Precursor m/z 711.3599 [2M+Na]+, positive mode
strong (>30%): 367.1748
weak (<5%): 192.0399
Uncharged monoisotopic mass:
344.1848
Chemical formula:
C18H24N4O3
Key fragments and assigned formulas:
367.1748 C18H24N4NaO3+
Annotated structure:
O=C(NCCN1C(=O)CNC1=O)N1CCC(Cc2ccccc2)CC1
Which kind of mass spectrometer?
Bruker timsTOF Pro 2
Energy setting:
40 eV
Collision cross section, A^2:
262.8
